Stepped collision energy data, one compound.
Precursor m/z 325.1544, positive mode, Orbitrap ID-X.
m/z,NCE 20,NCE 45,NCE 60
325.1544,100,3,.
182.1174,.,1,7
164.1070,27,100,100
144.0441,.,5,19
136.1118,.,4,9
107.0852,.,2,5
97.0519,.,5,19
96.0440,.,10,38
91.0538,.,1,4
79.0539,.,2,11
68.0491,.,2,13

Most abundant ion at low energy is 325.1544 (C19H21N2O3+); at high energy it is 164.1070 (C10H14NO+).
{"adduct": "[M+H]+", "fragments": "164.1070 C10H14NO+, 144.0441 C9H6NO+, 97.0519 C5H7NO+, 96.0440 C5H6NO+, 79.0539 C6H7+, 68.0491 C4H6N+", "formula": "C19H20N2O3", "smiles": "O=C(OC1CC2CC3CC(C1)N2CC3=O)c1c[nH]c2ccccc12", "name": "dolasetron"}
